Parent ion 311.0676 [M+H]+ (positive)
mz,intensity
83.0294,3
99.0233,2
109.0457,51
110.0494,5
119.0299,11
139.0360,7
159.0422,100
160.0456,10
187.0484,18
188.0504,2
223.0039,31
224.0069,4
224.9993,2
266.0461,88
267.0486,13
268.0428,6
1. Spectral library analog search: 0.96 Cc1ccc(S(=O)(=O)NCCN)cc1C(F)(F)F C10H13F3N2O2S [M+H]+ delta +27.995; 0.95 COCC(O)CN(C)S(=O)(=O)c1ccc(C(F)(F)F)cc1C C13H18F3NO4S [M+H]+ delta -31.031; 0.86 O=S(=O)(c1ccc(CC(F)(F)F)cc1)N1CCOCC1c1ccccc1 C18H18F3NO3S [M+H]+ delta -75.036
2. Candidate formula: C11H13F3N2O3S
3. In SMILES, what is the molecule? Cc1ccc(S(=O)(=O)N(C)CC(N)=O)cc1C(F)(F)F
4. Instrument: Bruker timsTOF Pro 2
5. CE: stepped 20/40/60 eV
6. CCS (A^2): 165.0
